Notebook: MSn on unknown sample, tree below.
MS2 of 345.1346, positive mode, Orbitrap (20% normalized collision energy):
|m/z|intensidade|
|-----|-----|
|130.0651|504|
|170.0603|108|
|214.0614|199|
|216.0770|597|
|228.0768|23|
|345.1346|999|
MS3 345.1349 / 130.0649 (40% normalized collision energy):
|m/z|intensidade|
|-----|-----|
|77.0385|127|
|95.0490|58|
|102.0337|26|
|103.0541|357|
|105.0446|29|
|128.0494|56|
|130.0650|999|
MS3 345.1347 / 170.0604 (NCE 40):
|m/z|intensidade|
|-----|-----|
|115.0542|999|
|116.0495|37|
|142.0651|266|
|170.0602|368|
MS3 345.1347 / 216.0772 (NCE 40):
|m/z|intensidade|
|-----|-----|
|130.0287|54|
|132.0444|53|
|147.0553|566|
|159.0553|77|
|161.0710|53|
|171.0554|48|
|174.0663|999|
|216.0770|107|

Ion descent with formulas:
C20H17N4O2+, minus C11H9N3O2 gives C9H8N+
C20H17N4O2+, minus C9H9N3O gives C11H8NO+
C20H17N4O2+, minus C9H7N gives C11H10N3O2+
ADDUCT	[M+H]+
FORMULA	C20H16N4O2
NAME	Glyantrypine
SMILES	O=C1NCc2nc3ccccc3c(=O)n2C1Cc1c[nH]c2ccccc12
MAIN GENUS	Aspergillus
